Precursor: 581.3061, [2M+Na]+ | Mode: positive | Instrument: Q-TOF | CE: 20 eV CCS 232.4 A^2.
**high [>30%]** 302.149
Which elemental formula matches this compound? C14H21N3O3
